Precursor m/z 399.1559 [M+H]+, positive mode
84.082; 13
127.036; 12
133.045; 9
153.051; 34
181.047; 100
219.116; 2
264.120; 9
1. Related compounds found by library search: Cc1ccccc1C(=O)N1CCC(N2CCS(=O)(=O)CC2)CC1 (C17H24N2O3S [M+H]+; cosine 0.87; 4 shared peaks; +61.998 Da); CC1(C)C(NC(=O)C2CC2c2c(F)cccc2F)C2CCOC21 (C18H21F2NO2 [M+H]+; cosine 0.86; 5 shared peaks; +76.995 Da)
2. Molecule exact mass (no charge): 398.1476
3. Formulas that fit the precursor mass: C20H28FO3PS (+1.4 ppm), C11H23FN8O5S (-2.5 ppm), C13H23F5N2O6 (+2.5 ppm), C19H24F2N2O3S (+2.6 ppm), C10H24ClN10O3P (+6.8 ppm); 142 CHNOPSFCl formulas within 10 ppm
4. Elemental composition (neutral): C19H24F2N2O3S
5. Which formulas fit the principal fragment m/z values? 264.120 C15H16F2NO+; 181.047 C10H7F2O+; 153.051 C9H7F2+; 133.045 C9H6F+; 127.036 C7H5F2+; 84.082 C5H10N+
6. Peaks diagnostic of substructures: 84.082 = tetrahydropyridinium (piperidine type)
7. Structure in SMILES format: O=C(C1CC1c1c(F)cccc1F)N1CCC(N2CCS(=O)(=O)CC2)CC1
8. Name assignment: 4-{1-[2-(2,6-difluorophenyl)cyclopropanecarbonyl]piperidin-4-yl}-1lambda6-thiomorpholine-1,1-dione
9. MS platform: Bruker timsTOF Pro 2
10. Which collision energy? 40 eV
11. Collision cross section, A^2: 187.2
